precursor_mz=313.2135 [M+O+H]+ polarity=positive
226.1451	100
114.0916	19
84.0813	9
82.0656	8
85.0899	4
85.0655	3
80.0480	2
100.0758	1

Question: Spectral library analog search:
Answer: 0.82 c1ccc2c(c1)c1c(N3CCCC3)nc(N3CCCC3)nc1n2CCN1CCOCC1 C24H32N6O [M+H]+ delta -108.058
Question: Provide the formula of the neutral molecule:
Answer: C16H28N2O3
Question: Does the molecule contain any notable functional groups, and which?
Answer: amide, methoxy, tertiary amine, pyrrolidine
Question: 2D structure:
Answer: COC1CC(CN2CCCC2)N(C(=O)C2CCOCC2)C1
Question: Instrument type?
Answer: Bruker timsTOF Pro 2
Question: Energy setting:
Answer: 40 eV
Question: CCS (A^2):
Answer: 174.9
